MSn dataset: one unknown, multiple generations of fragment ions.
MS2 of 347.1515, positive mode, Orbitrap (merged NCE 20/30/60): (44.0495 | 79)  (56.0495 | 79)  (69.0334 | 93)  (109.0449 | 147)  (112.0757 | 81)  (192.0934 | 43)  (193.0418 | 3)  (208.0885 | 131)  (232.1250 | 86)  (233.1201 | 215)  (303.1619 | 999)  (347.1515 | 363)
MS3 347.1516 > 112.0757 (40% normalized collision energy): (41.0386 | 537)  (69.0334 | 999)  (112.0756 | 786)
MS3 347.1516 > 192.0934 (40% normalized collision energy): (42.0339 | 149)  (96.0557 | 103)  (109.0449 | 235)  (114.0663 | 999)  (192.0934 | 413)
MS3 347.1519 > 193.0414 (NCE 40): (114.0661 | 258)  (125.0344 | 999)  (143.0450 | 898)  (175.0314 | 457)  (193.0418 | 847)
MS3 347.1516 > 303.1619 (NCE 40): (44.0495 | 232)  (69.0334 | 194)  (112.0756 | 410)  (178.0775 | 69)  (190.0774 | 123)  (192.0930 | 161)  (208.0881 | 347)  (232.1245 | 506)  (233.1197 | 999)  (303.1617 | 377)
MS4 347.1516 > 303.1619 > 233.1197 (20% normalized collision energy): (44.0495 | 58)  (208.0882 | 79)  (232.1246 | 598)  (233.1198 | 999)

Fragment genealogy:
C17H20FN4O3+ -(C11H10FN3O2)-> C6H10NO+
C17H20FN4O3+ -(C7H9NO3)-> C10H11FN3+
C17H20FN4O3+ -(CO2)-> C16H20FN4O+ -(C4H6O)-> C12H14FN4+
- Precursor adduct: [M+H]+
- Formula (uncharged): C17H19FN4O3
- Can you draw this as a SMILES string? CC(C)(C(=O)O)C(=O)N1CCn2c(Cc3ccccc3F)nnc2C1
